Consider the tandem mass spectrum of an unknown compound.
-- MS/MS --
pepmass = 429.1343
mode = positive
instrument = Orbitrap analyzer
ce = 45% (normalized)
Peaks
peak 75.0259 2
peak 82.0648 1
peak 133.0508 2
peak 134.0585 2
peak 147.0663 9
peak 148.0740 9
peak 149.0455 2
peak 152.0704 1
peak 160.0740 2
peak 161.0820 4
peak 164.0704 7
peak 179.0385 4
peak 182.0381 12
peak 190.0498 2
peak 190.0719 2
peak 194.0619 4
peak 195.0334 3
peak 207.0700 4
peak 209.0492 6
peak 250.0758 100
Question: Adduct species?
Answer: [M+H]+
Question: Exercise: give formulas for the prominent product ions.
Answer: 250.0758 C10H12N5OS+; 164.0704 C9H10NO2+
Question: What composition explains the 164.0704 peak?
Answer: C9H10NO2+
Question: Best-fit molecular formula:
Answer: C19H20N6O4S
Question: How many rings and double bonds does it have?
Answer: 13
Question: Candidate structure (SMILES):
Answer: c12cc(NC(=O)Cn3nc4c(N5CCSCC5)nccn4c3=O)ccc1OCCO2
